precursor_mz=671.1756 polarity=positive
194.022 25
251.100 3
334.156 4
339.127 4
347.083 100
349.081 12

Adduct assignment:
[2M+Na]+
Identify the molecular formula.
C18H16N2O2S
Exercise: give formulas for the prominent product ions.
347.083 C18H16N2NaO2S+; 194.022 C10H5NNaO2+
Resolved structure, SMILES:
O=C(c1cc2ccccc2[nH]c1=O)N1CCCC1c1ccsc1
Instrument:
Bruker timsTOF Pro 2
CE:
60 eV
Collision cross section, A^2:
257.6
